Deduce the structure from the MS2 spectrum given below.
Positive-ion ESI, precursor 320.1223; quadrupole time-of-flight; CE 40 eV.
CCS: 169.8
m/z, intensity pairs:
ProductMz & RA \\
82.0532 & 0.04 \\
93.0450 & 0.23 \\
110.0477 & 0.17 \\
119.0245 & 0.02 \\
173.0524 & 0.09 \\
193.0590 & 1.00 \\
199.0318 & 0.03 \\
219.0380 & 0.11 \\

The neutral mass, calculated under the [M+H]+ assumption, is 320.1223 - 1.0073 = 319.1150 Da.
Against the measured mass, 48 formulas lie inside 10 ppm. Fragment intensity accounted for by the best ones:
C13H16F3N3O3 +2.0 ppm, 100%
C9H18N7O4P -2.4 ppm, 100%
C11H13N9O3 +2.8 ppm, 100%
C9H15F2N9S +3.5 ppm, 100%
C11H13N9O3 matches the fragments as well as C13H16F3N3O3; still, the formula is C13H16F3N3O3 (+2.0 ppm, RDBE 6).
Fragment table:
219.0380 C8H6F3N2O2+, loss of C5H11NO
193.0590 C7H8F3N2O+, loss of C6H9NO2
173.0524 C7H7F2N2O+, loss of C6H10FNO2
110.0477 C5H6N2O+, loss of C8H11F3NO2
93.0450 C5H5N2+, loss of C8H12F3NO3
Each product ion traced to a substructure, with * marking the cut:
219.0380 *C(=O)Nc1ccnc(OCC(F)(F)F)c1
193.0590 *Nc1ccnc(OCC(F)(F)F)c1
110.0477 *Nc1ccnc(O*)c1
93.0450 *Nc1ccnc(*)c1
Verdict: CC1(NC(=O)Nc2ccnc(OCC(F)(F)F)c2)CCOC1 (formula C13H16F3N3O3).
